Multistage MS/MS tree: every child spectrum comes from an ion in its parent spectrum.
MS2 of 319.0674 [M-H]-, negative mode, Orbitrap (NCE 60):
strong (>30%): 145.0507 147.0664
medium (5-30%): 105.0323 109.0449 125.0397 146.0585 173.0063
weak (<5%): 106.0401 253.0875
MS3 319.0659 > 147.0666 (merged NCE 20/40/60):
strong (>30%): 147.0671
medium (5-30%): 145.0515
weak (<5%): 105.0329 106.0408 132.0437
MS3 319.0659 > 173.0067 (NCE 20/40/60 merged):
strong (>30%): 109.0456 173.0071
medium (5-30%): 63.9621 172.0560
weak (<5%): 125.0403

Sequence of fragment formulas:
C14H12FN4O2S- -(C7H5FO2S)-> C7H7N4-
Formula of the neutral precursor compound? C14H13FN4O2S
Elucidated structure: Cc1nc2c(NS(=O)(=O)c3ccc(F)c(C)c3)cccn2n1
Title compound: 4-FLUORO-3-METHYL-N-{2-METHYL-[1,2,4]TRIAZOLO[1,5-A]PYRIDIN-8-YL}BENZENE-1-SULFONAMIDE
